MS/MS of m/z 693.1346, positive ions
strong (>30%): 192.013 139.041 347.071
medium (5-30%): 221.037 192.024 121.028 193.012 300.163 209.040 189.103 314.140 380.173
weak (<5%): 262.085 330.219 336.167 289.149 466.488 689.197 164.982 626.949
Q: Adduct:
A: [2M+H]+
Q: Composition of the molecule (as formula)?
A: C16H14N2O5S
Q: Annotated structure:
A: O=C(O)c1cc(CNC(=O)c2ccc3c(c2)NC(=O)CS3)oc1C
Q: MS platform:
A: Bruker timsTOF Pro 2
Q: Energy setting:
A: stepped 20/40/60 eV
Q: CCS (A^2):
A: 263.3
